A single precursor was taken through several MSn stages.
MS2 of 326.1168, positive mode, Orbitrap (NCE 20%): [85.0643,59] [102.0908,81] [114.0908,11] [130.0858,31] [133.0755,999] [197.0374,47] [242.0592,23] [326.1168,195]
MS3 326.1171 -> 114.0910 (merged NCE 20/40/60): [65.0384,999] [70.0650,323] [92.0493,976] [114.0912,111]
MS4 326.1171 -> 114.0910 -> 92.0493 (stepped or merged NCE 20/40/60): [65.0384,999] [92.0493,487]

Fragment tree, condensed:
C14H20N3O4S+ -(C8H8N2O3S)-> C6H12NO+ -(H6O)-> C6H6N+
Adduct	[M+H]+
Formula	C14H19N3O4S
Smiles	CN1c2ccccc2N(CC(=O)NCC2CCCO2)S1(=O)=O
